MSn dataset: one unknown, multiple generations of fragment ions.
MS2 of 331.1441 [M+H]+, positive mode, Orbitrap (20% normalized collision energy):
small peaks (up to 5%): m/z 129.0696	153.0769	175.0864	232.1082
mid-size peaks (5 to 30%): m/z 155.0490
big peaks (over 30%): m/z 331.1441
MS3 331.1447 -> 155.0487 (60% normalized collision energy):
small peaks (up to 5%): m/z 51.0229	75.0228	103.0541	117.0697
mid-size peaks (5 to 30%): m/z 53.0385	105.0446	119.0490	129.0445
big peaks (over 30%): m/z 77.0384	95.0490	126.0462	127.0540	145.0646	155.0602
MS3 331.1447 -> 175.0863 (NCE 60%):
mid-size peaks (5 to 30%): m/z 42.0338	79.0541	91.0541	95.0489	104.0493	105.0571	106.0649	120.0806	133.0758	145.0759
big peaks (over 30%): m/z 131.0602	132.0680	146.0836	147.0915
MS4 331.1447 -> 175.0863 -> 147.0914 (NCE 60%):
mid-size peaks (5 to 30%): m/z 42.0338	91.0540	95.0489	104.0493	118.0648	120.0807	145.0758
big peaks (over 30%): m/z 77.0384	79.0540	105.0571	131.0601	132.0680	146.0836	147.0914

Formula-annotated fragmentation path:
C21H19N2O2+ -(C10H12N2O)-> C11H7O+
C21H19N2O2+ -(C11H8O)-> C10H11N2O+ -(CO)-> C9H11N2+
1. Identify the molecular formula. C21H18N2O2
2. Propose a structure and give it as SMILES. CN1C(=O)CCc2cc(NC(=O)c3cccc4ccccc34)ccc21
